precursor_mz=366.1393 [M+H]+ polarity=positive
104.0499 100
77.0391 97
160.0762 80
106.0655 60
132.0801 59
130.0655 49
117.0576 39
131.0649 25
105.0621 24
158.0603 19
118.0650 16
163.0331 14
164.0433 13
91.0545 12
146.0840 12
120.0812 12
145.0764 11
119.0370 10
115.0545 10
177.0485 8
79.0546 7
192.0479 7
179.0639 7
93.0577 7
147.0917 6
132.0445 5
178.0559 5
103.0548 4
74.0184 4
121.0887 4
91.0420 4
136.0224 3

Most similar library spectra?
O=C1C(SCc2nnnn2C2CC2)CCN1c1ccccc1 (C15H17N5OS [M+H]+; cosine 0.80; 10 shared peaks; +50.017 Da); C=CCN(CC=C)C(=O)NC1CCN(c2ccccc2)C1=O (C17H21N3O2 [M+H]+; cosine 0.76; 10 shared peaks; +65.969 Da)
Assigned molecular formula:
C19H19N5OS
Identify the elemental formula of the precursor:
C19H20N5OS+
Give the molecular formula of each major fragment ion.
160.0762 C10H10NO+; 104.0499 C7H6N+; 77.0391 C6H5+
How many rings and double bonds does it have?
13
Translate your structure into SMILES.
n1(-c2cc(C)cc(C)c2)nnnc1SC1CCN(c2ccccc2)C1=O
MS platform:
Bruker timsTOF Pro 2
Collision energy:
60 eV
Collision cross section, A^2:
193.1
